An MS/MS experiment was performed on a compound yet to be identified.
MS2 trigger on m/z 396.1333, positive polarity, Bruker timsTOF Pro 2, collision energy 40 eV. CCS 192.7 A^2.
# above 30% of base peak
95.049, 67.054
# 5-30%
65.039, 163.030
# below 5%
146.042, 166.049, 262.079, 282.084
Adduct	[M+H]+
Formula	C19H17F4N3O2
Smiles	CC(C)C#CC(=O)N1CCC(c2nc(-c3cccc(F)c3)no2)(C(F)(F)F)C1
